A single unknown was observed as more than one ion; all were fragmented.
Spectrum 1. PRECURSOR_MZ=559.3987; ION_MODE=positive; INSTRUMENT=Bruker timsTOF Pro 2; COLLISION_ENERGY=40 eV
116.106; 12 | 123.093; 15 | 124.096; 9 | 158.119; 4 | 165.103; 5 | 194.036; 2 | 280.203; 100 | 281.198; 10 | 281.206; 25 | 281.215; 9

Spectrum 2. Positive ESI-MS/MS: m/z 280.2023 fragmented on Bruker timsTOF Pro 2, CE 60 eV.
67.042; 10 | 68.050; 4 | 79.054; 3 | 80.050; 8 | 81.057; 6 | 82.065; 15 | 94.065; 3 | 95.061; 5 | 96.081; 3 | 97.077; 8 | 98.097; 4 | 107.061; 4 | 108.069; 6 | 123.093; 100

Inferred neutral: 279.1957 from 559.3987 as [2M+H]+; 279.1950 from 280.2023 as [M+H]+
FORMULA	C15H25N3O2
FRAGMENTS	from the [M+H]+ precursor, 123.093 C7H11N2+, 97.077 C5H9N2+, 82.065 C5H8N+, 80.050 C5H6N+, 67.042 C4H5N+
SMILES	OC1CN(C(=O)CC(C)c2c(C)n[nH]c2C)CC1CC
NAME	3-(3,5-dimethyl-1H-pyrazol-4-yl)-1-(3-ethyl-4-hydroxypyrrolidin-1-yl)butan-1-one
